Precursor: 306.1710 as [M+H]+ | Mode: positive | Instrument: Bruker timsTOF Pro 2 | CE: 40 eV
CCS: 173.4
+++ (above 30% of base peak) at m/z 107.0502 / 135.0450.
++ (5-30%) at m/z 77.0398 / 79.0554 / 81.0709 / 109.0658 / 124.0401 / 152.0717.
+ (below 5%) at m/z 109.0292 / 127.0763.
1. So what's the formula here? C17H23NO4
2. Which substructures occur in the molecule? ester, amide, furan
3. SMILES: C1CCCC1(CC(=O)OCC)NC(=O)c1ccoc1C1CC1
